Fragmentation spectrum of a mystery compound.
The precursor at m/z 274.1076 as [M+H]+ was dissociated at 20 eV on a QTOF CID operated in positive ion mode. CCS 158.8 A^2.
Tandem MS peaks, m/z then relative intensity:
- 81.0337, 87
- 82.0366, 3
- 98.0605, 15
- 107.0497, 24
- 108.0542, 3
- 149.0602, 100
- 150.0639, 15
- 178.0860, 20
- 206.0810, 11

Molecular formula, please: C15H15NO4
Structure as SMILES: CC1Oc2ccccc2OC1C(=O)NCc1ccco1
